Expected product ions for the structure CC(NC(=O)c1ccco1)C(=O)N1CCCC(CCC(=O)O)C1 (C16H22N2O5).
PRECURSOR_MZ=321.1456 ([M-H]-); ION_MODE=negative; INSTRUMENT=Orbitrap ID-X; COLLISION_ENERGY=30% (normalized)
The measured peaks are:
**s 30-100%** 156.102 [C8H14NO2-]; 164.035 [C8H6NO3-]; 209.129 [C11H17N2O2-]; 321.145 [C16H21N2O5-]
**m 5-30%** 253.118 [C12H17N2O4-]
